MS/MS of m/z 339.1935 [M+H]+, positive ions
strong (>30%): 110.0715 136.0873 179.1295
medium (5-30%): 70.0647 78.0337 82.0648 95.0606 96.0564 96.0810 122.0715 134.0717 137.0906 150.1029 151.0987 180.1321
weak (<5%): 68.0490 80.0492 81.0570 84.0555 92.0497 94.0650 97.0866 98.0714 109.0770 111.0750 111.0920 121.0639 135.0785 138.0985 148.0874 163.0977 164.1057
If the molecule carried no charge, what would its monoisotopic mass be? 338.1855. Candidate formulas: C16H31ClO5 (+0.7 ppm), C18H22N6O (+2.1 ppm), C18H30N2S2 (+3.5 ppm), C17H32ClFOS (+4.7 ppm), C13H22F4N6 (+6.0 ppm); 35 CHNOPSFCl formulas within 10 ppm. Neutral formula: C18H22N6O. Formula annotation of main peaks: 179.1295 C9H15N4+; 150.1029 C8H12N3+; 136.0873 C7H10N3+; 110.0715 C5H8N3+; 96.0810 C6H10N+. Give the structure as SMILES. Cc1nc(C2CCCN(CCc3nc(-c4ccccc4)no3)C2)n[nH]1. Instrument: Bruker timsTOF Pro 2. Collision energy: 60 eV. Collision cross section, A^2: 176.2.
